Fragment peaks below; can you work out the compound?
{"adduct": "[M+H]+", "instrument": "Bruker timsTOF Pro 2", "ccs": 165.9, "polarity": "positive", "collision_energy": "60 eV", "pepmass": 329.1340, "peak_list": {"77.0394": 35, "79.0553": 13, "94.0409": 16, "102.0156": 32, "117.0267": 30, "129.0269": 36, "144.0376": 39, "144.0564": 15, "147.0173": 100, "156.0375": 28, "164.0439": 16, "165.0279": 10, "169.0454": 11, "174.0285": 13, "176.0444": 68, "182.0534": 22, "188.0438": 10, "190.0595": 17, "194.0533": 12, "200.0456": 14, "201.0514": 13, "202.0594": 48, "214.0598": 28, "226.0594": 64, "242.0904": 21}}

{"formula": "C13H15F3N6O", "rdbe": "8", "groups": "alcohol; piperidine; pyrimidine; trifluoromethyl", "smiles": "OC1(Cn2ccnn2)CCCN(c2nccc(C(F)(F)F)n2)C1", "name": "3-[(1H-1,2,3-triazol-1-yl)methyl]-1-[4-(trifluoromethyl)pyrimidin-2-yl]piperidin-3-ol"}
